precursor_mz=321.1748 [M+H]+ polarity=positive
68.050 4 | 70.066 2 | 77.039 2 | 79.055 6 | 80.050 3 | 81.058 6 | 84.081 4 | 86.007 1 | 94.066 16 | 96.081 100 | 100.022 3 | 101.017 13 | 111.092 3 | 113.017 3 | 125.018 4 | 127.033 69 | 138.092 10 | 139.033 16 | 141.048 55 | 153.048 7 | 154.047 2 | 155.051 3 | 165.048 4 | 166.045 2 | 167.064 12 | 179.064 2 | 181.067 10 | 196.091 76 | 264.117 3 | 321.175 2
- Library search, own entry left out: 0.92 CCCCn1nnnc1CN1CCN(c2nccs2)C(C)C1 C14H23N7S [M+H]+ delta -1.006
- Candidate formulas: C16H30ClO2P (+1.0 ppm), C16H24N4OS (+1.4 ppm), C13H25FN4O2S (-2.2 ppm), C11H24F4N4S (+5.4 ppm), C16H29FOS2 (+9.8 ppm); 27 CHNOPSFCl formulas within 10 ppm
- Elemental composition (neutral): C16H24N4OS
- Can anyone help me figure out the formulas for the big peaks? 196.091 C9H14N3S+; 167.064 C8H11N2S+; 141.048 C6H9N2S+; 139.033 C6H7N2S+; 127.033 C5H7N2S+; 101.017 C3H5N2S+; 96.081 C6H10N+; 94.066 C6H8N+
- Proposed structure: C1(C)CN(Cc2ncc(C(C)(C)C)o2)CCN1c1nccs1
- Instrument: Bruker timsTOF Pro 2
- Which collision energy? 40 eV
- CCS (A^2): 182.2
